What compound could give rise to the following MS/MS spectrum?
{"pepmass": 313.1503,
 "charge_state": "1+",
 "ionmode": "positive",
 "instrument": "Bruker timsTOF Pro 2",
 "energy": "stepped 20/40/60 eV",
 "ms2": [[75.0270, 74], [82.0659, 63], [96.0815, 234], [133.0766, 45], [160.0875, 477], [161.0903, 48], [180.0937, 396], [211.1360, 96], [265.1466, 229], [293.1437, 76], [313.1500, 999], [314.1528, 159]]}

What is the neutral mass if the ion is [M+H]+? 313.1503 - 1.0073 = 312.1430 Da.
Of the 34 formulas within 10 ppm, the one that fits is C14H21FN4OS (+3.2 ppm, RDBE 6).
Diagnostic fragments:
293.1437 C14H21N4OS+, loss of hydrogen fluoride (FH)
265.1466 C13H18FN4O+, loss of methanethiol (CH4S)
211.1360 C10H16FN4+, loss of C4H6OS
180.0937 C9H11FN3+, loss of C5H11NOS
133.0766 C8H9N2+, loss of C6H13FN2OS
96.0815 C6H10N+, loss of C8H12FN3OS
82.0659 C5H8N+, loss of C9H14FN3OS
75.0270 C3H7S+, loss of C11H15FN4O
Suggested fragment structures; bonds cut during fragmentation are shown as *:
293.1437 *C1CC(CN(C)C(=O)CCSC)N(c2ccncn2)C1
265.1466 *CCC(=O)N(C)CC1CC(F)CN1c1ccncn1
211.1360 *N(C)CC1CC(F)CN1c1ccncn1
180.0937 *CC1CC(F)CN1c1ccncn1
Match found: C14H21FN4OS / CSCCC(=O)N(C)CC1CC(F)CN1c1ccncn1
